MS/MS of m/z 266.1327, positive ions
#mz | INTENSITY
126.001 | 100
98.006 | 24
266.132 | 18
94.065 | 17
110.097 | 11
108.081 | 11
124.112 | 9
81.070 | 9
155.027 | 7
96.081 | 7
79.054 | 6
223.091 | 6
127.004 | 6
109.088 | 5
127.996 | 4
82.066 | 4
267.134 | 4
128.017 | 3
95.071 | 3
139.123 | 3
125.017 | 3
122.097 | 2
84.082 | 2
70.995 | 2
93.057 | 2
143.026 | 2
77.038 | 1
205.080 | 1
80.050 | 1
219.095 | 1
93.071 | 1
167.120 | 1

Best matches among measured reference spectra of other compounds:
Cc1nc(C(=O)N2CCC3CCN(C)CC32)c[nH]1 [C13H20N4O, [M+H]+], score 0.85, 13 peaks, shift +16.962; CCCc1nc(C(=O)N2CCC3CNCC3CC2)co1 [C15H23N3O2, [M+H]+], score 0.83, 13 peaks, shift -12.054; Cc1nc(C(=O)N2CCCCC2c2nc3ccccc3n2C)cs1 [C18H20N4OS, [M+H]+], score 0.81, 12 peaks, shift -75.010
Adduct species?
[M+H]+
What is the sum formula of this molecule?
C13H19N3OS
Write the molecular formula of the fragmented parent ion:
C13H20N3OS+
Which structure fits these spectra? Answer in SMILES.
C(=O)(c1cc(C)sn1)N1CC2CCN(C)CC2C1
Instrument:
Bruker timsTOF Pro 2
Which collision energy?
40 eV
CCS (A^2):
167.2
